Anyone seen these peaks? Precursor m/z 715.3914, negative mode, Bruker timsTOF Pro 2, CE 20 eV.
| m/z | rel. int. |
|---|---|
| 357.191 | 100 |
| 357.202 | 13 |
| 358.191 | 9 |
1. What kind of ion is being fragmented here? [2M-H]-
2. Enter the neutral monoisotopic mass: 358.2005
3. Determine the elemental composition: C19H26N4O3
